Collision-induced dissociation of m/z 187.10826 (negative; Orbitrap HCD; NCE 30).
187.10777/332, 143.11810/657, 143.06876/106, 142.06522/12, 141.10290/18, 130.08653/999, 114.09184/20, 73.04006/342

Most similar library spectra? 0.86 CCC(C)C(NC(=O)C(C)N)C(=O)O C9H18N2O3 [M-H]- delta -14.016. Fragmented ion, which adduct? [M-H]-. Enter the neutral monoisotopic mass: 188.1161. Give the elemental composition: C8H16N2O3. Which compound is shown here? Glycyl-L-leucine. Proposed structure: CC(C)CC(NC(=O)CN)C(=O)O.
